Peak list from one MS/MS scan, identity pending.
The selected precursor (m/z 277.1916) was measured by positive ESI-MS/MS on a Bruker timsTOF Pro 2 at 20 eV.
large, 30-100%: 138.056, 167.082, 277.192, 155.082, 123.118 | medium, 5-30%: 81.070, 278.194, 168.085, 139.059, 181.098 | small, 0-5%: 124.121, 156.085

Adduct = [M+H]+
Neutral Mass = 276.1838
Precursor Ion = C16H25N2O2+
Formula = C16H24N2O2
Smiles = CCc1nc(C(=O)N2CC3(CCC3)C2C(C)C)c(C)o1
Name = 2-(2-ethyl-5-methyl-1,3-oxazole-4-carbonyl)-1-(propan-2-yl)-2-azaspiro[3.3]heptane
